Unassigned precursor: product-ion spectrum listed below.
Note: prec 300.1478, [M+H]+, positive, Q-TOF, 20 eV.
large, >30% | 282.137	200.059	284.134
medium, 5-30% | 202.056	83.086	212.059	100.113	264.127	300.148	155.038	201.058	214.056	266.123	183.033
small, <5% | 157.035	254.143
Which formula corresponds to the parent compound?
C14H22ClN3O2
What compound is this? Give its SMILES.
CC(C)CC(O)CNC(=O)c1nc(C(C)C)ncc1Cl
